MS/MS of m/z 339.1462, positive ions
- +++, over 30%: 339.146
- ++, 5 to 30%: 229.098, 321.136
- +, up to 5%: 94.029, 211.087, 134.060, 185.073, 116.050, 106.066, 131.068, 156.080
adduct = [M+H]+
neutral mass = 338.1379
formula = C18H18N4O3
fragments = 321.136 C18H17N4O2+; 229.098 C13H13N2O2+; 211.087 C13H11N2O+; 94.029 C5H4NO+
neutral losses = H2O (water) to 321.136
rdbe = 12
groups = amide; pyridine
smiles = CC(C)c1noc2nc(C3CC3)cc(C(=O)Nc3ncccc3O)c12
name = 6-cyclopropyl-N-(3-hydroxypyridin-2-yl)-3-(propan-2-yl)-[1,2]oxazolo[5,4-b]pyridine-4-carboxamide
instrument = Bruker timsTOF Pro 2
collision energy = 20/40/60 eV combined
ccs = 188.2
